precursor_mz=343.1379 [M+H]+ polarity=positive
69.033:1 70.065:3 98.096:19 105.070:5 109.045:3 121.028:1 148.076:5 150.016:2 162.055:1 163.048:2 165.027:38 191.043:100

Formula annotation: C15H17F3N4O2
What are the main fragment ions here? 191.043 C7H6F3N2O+; 165.027 C5H4F3N2O+; 148.076 C9H10NO+; 98.096 C6H12N+
Which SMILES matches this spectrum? CC(C(=O)NC1(C#N)CCCCC1)n1nc(C(F)(F)F)ccc1=O
Instrument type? Orbitrap ID-X
Collision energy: NCE 60%
